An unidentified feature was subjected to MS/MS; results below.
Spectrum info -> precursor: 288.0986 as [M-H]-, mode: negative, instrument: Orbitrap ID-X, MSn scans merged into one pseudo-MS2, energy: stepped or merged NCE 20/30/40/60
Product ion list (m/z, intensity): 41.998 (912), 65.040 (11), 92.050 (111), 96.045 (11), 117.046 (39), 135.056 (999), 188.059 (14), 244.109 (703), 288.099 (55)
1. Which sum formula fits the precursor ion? C14H14N3O4-
2. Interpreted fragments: 244.109 C13H14N3O2-; 135.056 C7H7N2O-; 117.046 C7H5N2-; 92.050 C6H6N-; 41.998 CNO-
3. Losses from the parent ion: CO2 (carbon dioxide) to 244.109
4. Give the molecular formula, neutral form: C14H15N3O4
5. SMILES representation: C(=O)(NCc1c(C)noc1C)c1ccc(C(=O)O)c(C)n1
